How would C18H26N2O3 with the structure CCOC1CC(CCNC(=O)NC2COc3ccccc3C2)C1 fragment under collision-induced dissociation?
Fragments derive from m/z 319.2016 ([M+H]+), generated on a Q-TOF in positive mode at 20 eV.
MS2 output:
abundant: m/z 133.0655 / 150.0920 / 273.1603
less abundant: m/z 98.0972 / 144.1388 / 319.2023
low abundance: m/z 81.0710 / 105.0706 / 124.0765
